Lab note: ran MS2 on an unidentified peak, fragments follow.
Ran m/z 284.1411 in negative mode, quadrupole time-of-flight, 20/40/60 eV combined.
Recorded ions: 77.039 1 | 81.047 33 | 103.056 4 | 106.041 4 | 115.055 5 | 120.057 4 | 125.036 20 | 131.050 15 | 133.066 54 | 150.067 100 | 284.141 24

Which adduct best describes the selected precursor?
[M-H]-
Exact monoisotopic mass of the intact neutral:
285.1477
Composition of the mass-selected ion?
C16H18N3O2-
Can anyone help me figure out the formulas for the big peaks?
150.067 C7H8N3O-; 133.066 C9H9O-; 81.047 C4H5N2-
Identify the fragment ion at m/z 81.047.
C4H5N2-
What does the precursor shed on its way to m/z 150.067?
C9H10O
Give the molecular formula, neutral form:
C16H19N3O2
Ring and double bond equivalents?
9
What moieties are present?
amide; benzene ring; morpholine; pyrazole
Structure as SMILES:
Cc1c[nH]nc1C(=O)N1CCOCC1Cc1ccccc1
